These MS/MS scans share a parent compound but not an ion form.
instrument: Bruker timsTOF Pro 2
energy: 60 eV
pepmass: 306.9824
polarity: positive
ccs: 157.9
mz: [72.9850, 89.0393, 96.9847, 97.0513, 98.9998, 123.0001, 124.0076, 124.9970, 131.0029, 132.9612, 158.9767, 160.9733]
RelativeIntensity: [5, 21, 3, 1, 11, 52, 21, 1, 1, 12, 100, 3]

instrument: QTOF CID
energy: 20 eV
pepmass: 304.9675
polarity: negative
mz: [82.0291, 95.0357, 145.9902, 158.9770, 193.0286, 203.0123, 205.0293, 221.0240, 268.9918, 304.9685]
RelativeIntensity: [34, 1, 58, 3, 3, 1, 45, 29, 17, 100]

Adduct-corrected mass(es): 305.9751 from 306.9824 as [M+H]+, 305.9748 from 304.9675 as [M-H]-.
- Top-ranked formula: C9H8Cl2N4O2S
- Main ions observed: from the [M+H]+ precursor, 158.9767 C7H5Cl2+; 124.0076 C7H5Cl+; 123.0001 C7H4Cl+; 89.0393 C7H5+
- Putative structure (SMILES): O=S(=O)(Cc1c(Cl)cccc1Cl)Nc1nnc[nH]1
